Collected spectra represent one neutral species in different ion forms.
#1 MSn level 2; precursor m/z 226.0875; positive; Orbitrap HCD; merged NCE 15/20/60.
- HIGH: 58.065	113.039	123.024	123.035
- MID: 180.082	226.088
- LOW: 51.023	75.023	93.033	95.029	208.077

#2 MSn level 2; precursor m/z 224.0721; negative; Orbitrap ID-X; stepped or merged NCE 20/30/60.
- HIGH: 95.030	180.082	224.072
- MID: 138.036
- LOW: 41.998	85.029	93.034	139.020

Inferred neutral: 225.0802 from 226.0875 as [M+H]+; 225.0794 from 224.0721 as [M-H]-
Q: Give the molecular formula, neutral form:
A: C11H12FNO3
Q: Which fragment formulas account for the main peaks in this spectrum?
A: from the [M+H]+ precursor, 180.082 C10H11FNO+; 123.024 C7H4FO+; 95.029 C6H4F+; 58.065 C3H8N+
Q: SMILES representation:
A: CC(C)(NC(=O)c1ccc(F)cc1)C(=O)O
